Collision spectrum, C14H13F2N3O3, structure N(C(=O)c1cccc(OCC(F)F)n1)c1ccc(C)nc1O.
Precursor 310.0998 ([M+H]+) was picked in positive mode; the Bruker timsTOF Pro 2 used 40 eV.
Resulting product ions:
BEGIN PEAKS
• 93.0217 = 19
• 94.0291 = 30 C5H4NO+
• 158.0417 = 100 C7H6F2NO+
• 182.0715 = 26 C11H8N3+
• 199.0744 = 49
• 210.0666 = 74 C12H8N3O+
• 224.0823 = 14 C13H10N3O+
• 227.0697 = 33
• 228.0768 = 27 C12H10N3O2+
• 252.0772 = 19 C14H10N3O2+
• 272.0834 = 30 C14H11FN3O2+
• 292.0900 = 46 C14H12F2N3O2+
END PEAKS
CCS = 164.6
